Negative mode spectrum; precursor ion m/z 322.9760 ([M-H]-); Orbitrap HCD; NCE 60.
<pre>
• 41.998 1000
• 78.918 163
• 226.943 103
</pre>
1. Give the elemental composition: C9H8BrF3N4O
2. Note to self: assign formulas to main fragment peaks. 226.943 C5H3BrF3N2-; 78.918 Br-; 41.998 CNO-
3. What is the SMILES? Cc1c(Br)c(C(F)(F)F)nn1CC(=O)NCC#N
